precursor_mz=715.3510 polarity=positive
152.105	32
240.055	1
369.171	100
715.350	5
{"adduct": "[2M+Na]+", "neutral_mass": "346.1805", "formula": "C18H23FN4O2", "groups": "alcohol; urea; benzene ring; pyrrolidine; pyrazole; aryl fluoride", "name": "N-[5-(4-fluorophenyl)-1-methyl-1H-pyrazol-3-yl]-2-(2-hydroxypropyl)pyrrolidine-1-carboxamide", "smiles": "C(C)(O)CC1CCCN1C(=O)Nc1cc(-c2ccc(F)cc2)n(C)n1", "instrument": "Bruker timsTOF Pro 2", "collision_energy": "20/40/60 eV combined", "ccs": "275.3"}
